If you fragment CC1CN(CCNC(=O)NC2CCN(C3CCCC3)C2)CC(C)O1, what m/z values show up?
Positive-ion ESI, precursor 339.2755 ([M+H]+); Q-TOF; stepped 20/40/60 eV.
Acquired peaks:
strong (>30%): 181.1342 [C10H17N2O+] 339.2758 [C18H35N4O2+]
medium (5-30%): 185.1289 [C9H17N2O2+] 113.0715 [C5H9N2O+] 159.1497 [C8H19N2O+]
weak (<5%): 155.1546 [C9H19N2+] 142.1231 [C8H16NO+] 85.0404 [C3H5N2O+] 70.0661 [C4H8N+] 224.1760 [C12H22N3O+] 127.0872 [C6H11N2O+]
CCS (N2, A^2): 188.0
